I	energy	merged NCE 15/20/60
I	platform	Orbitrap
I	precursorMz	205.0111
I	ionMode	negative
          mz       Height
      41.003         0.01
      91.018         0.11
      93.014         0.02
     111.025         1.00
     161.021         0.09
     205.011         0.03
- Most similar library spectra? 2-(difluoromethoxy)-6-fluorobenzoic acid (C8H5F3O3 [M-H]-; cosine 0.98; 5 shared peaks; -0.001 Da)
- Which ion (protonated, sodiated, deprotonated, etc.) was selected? [M-H]-
- Monoisotopic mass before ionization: 206.0191
- Candidate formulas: C6H10N2O2S2 (0.0 ppm), C11H4F2O2 (+2.1 ppm), C6H2N6O3 (-2.2 ppm), C14H6S (-3.1 ppm), C8H5F3O3 (-3.4 ppm); 6 CHNOPSFCl formulas within 5 ppm
- What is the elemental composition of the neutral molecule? C8H5F3O3
- Please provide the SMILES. O=C(O)c1ccc(F)cc1OC(F)F
- Name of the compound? 2-(difluoromethoxy)-4-fluorobenzoic acid
